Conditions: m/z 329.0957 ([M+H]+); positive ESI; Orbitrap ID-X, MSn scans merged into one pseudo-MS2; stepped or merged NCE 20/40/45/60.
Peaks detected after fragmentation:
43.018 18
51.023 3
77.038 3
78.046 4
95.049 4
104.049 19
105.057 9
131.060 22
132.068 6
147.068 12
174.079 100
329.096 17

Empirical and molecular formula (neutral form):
C17H16N2O3S
Structure, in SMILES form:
Cc1ncc(-c2ccc(NS(=O)(=O)c3ccccc3C)cc2)o1
